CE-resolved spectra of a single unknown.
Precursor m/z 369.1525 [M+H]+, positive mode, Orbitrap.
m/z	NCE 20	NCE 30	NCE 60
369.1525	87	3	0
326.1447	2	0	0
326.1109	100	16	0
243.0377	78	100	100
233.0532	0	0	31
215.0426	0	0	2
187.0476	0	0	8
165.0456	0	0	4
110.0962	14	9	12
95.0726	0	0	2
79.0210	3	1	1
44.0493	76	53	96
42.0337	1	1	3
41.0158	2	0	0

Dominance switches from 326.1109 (C15H15F3N3O2+) to 243.0377 (C10H6F3N2O2+) across the collision energy range.
Question: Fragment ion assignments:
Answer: 326.1109 C15H15F3N3O2+; 243.0377 C10H6F3N2O2+; 110.0962 C7H12N+; 44.0493 C2H6N+
Question: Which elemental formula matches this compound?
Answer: C17H19F3N4O2
Question: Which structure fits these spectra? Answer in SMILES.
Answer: CN1CC=C(CNC(=O)c2ccc3c(c2)[nH]c(=O)n3CC(F)(F)F)CC1
